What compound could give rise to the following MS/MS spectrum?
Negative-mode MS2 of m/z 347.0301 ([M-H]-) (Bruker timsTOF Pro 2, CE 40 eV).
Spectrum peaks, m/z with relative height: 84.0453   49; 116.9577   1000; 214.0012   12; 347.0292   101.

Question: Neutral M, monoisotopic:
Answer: 348.0369
Question: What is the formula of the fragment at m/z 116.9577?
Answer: C4H2ClS-
Question: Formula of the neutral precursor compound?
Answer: C13H17ClN2O3S2
Question: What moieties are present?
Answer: amide, sulfonamide, piperidine, thiophene, aryl chloride
Question: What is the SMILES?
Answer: c1(Cl)ccsc1S(=O)(=O)NC1CCN(C(=O)C2CC2)CC1
